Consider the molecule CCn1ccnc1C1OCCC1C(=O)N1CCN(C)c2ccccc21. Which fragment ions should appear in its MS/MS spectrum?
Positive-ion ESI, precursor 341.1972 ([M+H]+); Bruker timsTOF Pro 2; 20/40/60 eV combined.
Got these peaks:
97.029 64
97.076 256
119.061 68
123.056 87
125.071 188
132.069 75
147.092 252
175.087 107
193.098 641
227.118 492
245.129 255
323.187 77
341.198 999
